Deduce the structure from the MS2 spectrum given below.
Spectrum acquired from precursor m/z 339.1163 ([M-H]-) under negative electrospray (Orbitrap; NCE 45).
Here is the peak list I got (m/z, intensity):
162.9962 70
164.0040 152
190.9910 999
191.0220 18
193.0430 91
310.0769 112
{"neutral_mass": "340.1245", "precursor_ion": "C19H19N2O2S-", "formula": "C19H20N2O2S", "groups": "amide; benzene ring; thiazole", "smiles": "O=C(Nc1nc2ccc(OCC)cc2s1)C(CC)c1ccccc1"}
